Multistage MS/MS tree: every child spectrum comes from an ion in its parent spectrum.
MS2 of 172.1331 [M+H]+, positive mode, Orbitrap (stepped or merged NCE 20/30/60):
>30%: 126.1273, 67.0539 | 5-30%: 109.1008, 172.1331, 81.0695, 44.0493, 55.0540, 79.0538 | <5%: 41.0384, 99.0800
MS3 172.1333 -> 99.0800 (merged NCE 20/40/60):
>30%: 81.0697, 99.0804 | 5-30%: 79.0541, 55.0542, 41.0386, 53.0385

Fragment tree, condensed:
C9H18NO2+ -(C3H7NO)-> C6H11O+
Question: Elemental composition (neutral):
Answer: C9H17NO2
Question: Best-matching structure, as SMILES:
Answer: CC(N)(C(=O)O)C1CCCCC1
Question: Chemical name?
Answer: 2-amino-2-cyclohexylpropanoic acid
